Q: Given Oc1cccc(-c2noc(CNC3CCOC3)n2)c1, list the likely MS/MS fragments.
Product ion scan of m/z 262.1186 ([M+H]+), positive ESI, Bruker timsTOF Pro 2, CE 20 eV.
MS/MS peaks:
peaks <- data.frame(productMz = c(72.082, 82.066, 93.035, 100.076, 135.056, 163.052, 188.082, 234.125, 262.121),
  h = c(382, 23, 32, 999, 447, 145, 26, 53, 28))
Collision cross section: 159.8
